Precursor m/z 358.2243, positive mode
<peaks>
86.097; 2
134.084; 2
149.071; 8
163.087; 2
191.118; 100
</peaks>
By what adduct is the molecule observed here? [M+H]+
Formula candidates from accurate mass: C19H27N5O2 (+1.5 ppm), C18H32ClN3O2 (-3.6 ppm), C11H32ClN9S (-5.5 ppm); 30 CHNOPSFCl formulas within 10 ppm
Provide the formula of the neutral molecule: C19H27N5O2
Precursor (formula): C19H28N5O2+
Give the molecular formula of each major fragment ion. 191.118 C11H15N2O+; 149.071 C8H9N2O+
Elucidated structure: CCCN(CC)c1ccc(C(=O)N2CC(OC)CC2c2ncc[nH]2)cn1
What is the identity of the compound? N-ethyl-5-[(4R)-2-(1H-imidazol-2-yl)-4-methoxypyrrolidine-1-carbonyl]-N-propylpyridin-2-amine
MS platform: Bruker timsTOF Pro 2
Which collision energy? 40 eV
CCS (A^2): 195.4
